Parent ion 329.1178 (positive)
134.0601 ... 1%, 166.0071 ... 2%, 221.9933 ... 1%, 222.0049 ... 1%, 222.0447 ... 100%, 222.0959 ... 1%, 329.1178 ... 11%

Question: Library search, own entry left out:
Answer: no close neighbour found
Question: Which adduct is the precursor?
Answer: [M+H]+
Question: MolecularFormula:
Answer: C15H16N6OS
Question: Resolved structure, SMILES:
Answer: CCn1nnc2c(SCC(=O)N(C)c3ccccc3)ncnc21
Question: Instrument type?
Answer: Orbitrap ID-X
Question: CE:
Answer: NCE 15%
